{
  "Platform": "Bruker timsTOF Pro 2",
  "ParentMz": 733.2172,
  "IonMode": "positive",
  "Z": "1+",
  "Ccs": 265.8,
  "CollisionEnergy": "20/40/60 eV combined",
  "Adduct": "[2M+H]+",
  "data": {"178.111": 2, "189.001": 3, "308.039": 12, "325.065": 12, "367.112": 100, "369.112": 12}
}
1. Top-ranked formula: C17H19FN2O4S
2. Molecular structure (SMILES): S(=O)(=O)(Nc1ccc(C(=O)NC(C)C)cc1)c1ccc(OC)cc1F
